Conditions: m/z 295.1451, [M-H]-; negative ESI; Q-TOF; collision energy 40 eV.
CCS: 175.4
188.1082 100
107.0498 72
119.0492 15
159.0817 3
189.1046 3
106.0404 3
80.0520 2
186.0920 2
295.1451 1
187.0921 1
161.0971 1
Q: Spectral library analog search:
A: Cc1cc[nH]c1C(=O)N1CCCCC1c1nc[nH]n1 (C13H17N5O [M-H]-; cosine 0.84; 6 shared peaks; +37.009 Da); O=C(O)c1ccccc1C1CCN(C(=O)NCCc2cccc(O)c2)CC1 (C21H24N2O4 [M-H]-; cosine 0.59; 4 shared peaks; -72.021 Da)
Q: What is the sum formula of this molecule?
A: C18H20N2O2
Q: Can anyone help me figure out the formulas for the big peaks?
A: 189.1046 C11H13N2O-, 188.1082 C12H14NO-, 159.0817 C11H11O-, 119.0492 C8H7O-, 107.0498 C7H7O-
Q: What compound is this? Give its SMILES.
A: Cc1[nH]ccc1C(=O)N1CCC2(CCc3ccccc3O2)C1
Q: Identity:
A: 1'-(2-methyl-1H-pyrrole-3-carbonyl)-3,4-dihydrospiro[1-benzopyran-2,3'-pyrrolidine]
